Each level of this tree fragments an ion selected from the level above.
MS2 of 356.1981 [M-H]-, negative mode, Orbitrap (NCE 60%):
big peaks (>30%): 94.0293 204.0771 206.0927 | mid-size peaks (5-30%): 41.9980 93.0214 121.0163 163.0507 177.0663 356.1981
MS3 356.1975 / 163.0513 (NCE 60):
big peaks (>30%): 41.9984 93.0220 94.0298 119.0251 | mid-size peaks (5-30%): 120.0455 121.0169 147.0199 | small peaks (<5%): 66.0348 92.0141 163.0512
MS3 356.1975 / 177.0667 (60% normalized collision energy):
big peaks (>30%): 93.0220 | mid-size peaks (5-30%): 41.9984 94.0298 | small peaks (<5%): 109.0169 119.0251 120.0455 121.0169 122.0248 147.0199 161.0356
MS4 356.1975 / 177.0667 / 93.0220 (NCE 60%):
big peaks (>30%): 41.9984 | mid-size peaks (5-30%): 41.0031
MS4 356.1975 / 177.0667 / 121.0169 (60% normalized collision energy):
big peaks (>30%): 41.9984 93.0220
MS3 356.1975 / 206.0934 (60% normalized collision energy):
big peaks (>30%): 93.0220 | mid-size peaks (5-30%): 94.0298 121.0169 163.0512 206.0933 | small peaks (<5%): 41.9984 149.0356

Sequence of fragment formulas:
C20H26N3O3-, minus C12H19NO gives C8H7N2O2-
C20H26N3O3-, minus C11H17NO gives C9H9N2O2-, minus C4H6NO gives C5H3NO-
C20H26N3O3-, minus C11H17NO gives C9H9N2O2-, minus C3H6N gives C6H3NO2-
C20H26N3O3-, minus C10H14O gives C10H12N3O2-
formula	C20H27N3O3
smiles	C1CCC(C2CC2C(=O)N2CCN(C(=O)c3ccc(=O)[nH]c3)CC2)CC1
